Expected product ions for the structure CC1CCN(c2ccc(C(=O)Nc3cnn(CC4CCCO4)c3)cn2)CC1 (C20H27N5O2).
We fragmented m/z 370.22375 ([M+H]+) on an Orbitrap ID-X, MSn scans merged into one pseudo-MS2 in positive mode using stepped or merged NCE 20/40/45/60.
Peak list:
strong (>30%): 203.11784
medium (5-30%): 56.04943 78.03374 98.09632 370.22325
weak (<5%): 51.02291 55.05417 177.13862
